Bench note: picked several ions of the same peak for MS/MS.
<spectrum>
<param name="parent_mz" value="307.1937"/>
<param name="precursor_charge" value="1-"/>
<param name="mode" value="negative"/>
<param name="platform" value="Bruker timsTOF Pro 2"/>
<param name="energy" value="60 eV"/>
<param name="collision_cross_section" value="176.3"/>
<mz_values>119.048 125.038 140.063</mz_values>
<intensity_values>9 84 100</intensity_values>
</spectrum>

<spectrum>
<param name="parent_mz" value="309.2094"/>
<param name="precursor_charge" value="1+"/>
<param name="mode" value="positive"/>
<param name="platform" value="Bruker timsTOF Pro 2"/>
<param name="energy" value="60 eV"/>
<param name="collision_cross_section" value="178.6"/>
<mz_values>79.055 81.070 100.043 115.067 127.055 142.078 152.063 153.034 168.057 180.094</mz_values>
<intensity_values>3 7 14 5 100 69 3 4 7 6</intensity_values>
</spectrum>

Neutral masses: 308.2010 from 307.1937 as [M-H]-; 308.2021 from 309.2094 as [M+H]+.
- Suggest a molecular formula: C16H25FN4O
- Peak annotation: from the [M-H]- precursor, 140.063 C6H7FN3-
- Suggested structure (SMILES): CCc1ncnc(NC2CCCC(C(=O)NC(C)C)C2)c1F
